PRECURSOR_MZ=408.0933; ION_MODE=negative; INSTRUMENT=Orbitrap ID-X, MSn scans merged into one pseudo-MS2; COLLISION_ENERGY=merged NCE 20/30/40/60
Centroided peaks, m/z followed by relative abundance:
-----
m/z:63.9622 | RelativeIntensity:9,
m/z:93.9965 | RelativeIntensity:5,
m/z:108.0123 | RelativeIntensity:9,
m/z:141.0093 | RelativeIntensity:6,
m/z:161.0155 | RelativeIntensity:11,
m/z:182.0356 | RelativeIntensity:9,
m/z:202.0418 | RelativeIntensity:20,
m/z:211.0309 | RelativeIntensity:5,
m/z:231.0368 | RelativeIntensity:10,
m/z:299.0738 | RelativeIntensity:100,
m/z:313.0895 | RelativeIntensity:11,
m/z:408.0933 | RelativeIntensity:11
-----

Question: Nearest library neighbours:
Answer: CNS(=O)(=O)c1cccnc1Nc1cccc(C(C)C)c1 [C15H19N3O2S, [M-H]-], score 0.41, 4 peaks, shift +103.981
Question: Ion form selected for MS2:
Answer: [M-H]-
Question: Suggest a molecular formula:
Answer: C17H17F2N5O3S
Question: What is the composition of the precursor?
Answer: C17H16F2N5O3S-
Question: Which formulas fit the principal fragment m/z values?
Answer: 313.0895 C16H11F2N4O-; 108.0123 C2H6NO2S-; 93.9965 CH4NO2S-; 63.9622 O2S-
Question: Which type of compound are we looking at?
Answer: Benzene and substituted derivatives / Anilides
Question: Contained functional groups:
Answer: amide, sulfonamide, guanidine, benzene ring, pyridine, aryl fluoride
Question: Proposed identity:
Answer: Verubecestat
Question: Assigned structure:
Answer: CN1C(N)=NC(C)(c2cc(NC(=O)c3ccc(F)cn3)ccc2F)CS1(=O)=O
